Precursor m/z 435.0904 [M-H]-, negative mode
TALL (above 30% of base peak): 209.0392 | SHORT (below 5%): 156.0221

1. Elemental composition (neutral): C19H21ClN4O4S
2. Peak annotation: 209.0392 C9H9N2O2S-
3. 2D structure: COc1ccc(Cl)cc1NC(=O)NCCN1c2ccccc2N(C2CC2)S1(=O)=O
4. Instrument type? Orbitrap ID-X
5. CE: NCE 20
